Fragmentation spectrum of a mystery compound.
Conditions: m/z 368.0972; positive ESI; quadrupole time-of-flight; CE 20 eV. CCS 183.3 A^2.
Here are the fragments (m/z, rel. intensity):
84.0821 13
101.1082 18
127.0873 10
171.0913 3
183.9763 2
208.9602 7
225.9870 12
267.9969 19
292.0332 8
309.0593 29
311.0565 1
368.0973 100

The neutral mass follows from [M+H]+ as 368.0972 - 1.0073 = 367.0899 Da.
Elemental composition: C16H22BrN3O2, +1.0 ppm, RDBE 7.
With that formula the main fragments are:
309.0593 C14H18BrN2O+, loss of C2H5NO
292.0332 C14H15BrNO+, loss of C2H8N2O
267.9969 C11H11BrNO2+, loss of C5H12N2
225.9870 C9H9BrNO+, loss of C7H14N2O
127.0873 C6H11N2O+, loss of C10H12BrNO
101.1082 C5H13N2+, loss of C11H10BrNO2
84.0821 C5H10N+, loss of C11H13BrN2O2; tetrahydropyridinium (piperidine type)
Substructure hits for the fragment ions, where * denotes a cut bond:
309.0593 *C(CC(=O)N1CCCC(N)C1)c1ccc(Br)cc1
292.0332 *C1CCCN(C(=O)CC(*)c2ccc(Br)cc2)C1
267.9969 *C(=O)CC(NC(C)=O)c1ccc(Br)cc1
225.9870 *C(NC(C)=O)c1ccc(Br)cc1
Confirmed: CC(=O)NC(CC(=O)N1CCCC(N)C1)c1ccc(Br)cc1 (C16H22BrN3O2).
